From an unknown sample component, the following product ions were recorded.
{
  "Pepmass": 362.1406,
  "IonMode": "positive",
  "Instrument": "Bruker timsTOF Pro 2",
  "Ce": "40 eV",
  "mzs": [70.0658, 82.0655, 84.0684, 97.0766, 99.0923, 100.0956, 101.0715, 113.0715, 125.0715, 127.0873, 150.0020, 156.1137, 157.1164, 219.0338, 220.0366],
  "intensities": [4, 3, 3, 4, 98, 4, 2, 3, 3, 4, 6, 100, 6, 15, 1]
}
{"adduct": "[M+H]+", "neutral_mass": "361.1321", "precursor_ion": "C15H20N7O2S+", "fragments": "219.0338 C9H7N4OS+, 156.1137 C7H14N3O+, 127.0873 C6H11N2O+, 99.0923 C5H11N2+, 70.0658 C4H8N+", "formula": "C15H19N7O2S", "rdbe": "10", "groups": "tertiary amine, urea, piperazine, thiophene, pyrimidine", "smiles": "CNC(=O)N1CCN(Cc2nnc3n(C)c(=O)c4sccc4n23)CC1"}
